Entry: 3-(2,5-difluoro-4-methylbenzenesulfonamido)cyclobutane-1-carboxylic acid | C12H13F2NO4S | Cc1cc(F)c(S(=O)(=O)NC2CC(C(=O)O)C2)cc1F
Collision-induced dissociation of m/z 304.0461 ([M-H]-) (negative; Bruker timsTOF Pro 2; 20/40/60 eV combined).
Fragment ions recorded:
127.036 : 100 / 206.009 : 80 / 190.999 : 76 / 304.046 : 61 / 107.030 : 53 / 260.056 : 26 / 77.965 : 24 / 142.047 : 12 / 186.003 : 8 / 87.023 : 4
Collision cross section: 163.1
